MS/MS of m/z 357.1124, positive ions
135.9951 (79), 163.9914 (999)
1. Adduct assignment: [M+H]+
2. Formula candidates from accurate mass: C18H17ClN4O2 (+3.1 ppm), C10H22Cl2N8S (-3.9 ppm), C11H13F5N6O2 (+8.7 ppm); 106 CHNOPSFCl formulas within 10 ppm
3. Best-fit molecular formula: C18H17ClN4O2
4. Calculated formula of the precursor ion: C18H18ClN4O2+
5. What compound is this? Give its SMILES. Cc1nnc(C23CCCC2CN(C(=O)c2ccc(Cl)c(C#N)c2)C3)o1
6. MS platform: Bruker timsTOF Pro 2
7. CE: 40 eV
8. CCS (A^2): 187.1
